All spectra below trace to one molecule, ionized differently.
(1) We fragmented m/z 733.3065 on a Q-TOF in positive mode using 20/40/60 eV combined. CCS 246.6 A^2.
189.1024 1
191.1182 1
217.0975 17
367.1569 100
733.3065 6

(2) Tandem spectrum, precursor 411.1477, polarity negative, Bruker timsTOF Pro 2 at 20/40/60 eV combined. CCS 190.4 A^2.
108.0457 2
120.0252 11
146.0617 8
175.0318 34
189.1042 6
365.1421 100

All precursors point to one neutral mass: 366.1496 from 733.3065 as [2M+H]+; 366.1495 from 411.1477 as [M+HCOO]-.
- Formula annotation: C20H19FN4O2
- Assign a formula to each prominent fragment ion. from the [M+HCOO]- precursor, 365.1421 C20H18FN4O2-; 175.0318 C9H4FN2O-; 120.0252 C7H3FN-
- Tentative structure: N#Cc1ccc(CNC(=O)N2CC3CC(C2)c2cccc(=O)n2C3)cc1F
